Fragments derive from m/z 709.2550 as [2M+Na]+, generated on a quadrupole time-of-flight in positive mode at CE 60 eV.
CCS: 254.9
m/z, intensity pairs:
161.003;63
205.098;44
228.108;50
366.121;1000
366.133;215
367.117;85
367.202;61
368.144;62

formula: C18H18FN3O3
precursor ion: C36H36F2N6NaO6+
smiles: O=C(Nc1ccccn1)C1CCCN(C(=O)c2ccc(O)c(F)c2)C1
